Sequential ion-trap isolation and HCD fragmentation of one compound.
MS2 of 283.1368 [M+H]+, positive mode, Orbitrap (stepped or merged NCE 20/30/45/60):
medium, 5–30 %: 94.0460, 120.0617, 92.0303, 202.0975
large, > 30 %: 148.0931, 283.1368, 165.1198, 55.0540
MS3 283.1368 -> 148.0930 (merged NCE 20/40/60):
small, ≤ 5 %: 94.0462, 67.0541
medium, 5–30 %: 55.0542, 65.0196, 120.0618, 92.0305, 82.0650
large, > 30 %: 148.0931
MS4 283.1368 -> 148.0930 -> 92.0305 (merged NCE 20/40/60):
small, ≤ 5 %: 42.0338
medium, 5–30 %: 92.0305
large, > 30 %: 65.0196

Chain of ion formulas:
C13H17F2N4O+ -(C6H5N3O)-> C7H12F2N+ -(C4H8)-> C3H4F2N+
Formula	C13H16F2N4O
Smiles	N#Cc1ccc(C(=O)NC2CCN(CC(F)F)CC2)[nH]1
